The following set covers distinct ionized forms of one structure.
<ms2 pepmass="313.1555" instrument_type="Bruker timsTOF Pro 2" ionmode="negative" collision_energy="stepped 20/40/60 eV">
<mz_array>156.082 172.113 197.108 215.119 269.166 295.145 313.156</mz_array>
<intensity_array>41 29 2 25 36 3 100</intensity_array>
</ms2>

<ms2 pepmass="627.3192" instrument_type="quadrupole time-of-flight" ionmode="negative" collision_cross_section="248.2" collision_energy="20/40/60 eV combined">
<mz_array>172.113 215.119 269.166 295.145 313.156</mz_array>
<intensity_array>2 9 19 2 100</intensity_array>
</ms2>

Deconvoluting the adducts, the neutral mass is 314.1628 from 313.1555 as [M-H]-; 314.1632 from 627.3192 as [2M-H]-.
Composition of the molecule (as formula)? C18H22N2O3
What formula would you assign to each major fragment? from the [2M-H]- precursor, 313.156 C18H21N2O3-, 269.166 C17H21N2O-, 215.119 C13H15N2O-
Canonical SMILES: CC(C)(C)c1ccc2cc(C(=O)N3CCC(C(=O)O)C3)[nH]c2c1
Name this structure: 1-(6-tert-butyl-1H-indole-2-carbonyl)pyrrolidine-3-carboxylic acid
